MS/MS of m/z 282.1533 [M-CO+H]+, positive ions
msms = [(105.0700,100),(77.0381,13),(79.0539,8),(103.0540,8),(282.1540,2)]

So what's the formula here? C16H23NO3S
Any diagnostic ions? 77.0381 = phenyl
Enter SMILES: CCCN(C(=O)Cc1ccccc1C)C1CCS(=O)(=O)C1
Which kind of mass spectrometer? Bruker timsTOF Pro 2
Which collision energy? 20/40/60 eV combined
CCS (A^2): 161.9
